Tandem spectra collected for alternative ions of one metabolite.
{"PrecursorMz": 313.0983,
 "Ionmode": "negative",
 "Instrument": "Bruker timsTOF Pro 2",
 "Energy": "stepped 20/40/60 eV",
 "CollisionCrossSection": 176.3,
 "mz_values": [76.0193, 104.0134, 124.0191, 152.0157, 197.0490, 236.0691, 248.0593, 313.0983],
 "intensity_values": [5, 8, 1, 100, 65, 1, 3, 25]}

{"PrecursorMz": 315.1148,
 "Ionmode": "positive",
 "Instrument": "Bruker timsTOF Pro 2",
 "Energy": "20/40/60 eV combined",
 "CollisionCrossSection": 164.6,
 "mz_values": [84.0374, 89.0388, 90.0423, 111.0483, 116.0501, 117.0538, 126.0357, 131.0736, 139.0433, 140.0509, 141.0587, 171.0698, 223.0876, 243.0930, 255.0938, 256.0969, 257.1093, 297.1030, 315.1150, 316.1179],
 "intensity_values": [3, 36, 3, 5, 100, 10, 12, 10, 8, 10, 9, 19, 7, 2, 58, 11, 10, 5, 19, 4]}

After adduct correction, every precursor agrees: 314.1056 from 313.0983 as [M-H]-, 314.1075 from 315.1148 as [M+H]+.
formula: C17H15FN2O3
fragments: from the [M-H]- precursor, 248.0593 C15H8N2O2-; 197.0490 C9H8FNO3-; 152.0157 C7H3FNO2-; 104.0134 C6H2NO-
smiles: COCC(=O)Nc1ccc(OCc2cccc(C#N)c2)c(F)c1
